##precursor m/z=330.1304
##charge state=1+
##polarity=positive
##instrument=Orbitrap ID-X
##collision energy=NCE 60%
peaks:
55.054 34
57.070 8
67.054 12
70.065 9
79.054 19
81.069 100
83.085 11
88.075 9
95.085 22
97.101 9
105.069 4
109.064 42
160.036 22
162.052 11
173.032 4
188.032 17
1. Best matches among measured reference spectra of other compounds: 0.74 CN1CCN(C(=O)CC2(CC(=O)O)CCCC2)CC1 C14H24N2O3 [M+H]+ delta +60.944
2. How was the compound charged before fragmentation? [M+H]+
3. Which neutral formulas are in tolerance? C16H18F3NO3 (-2.3 ppm), C9H15F4N7O2 (+2.4 ppm), C8H21Cl2N9O (-4.5 ppm); 25 CHNOPSFCl formulas within 5 ppm
4. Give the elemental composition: C16H18F3NO3
5. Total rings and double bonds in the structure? 7
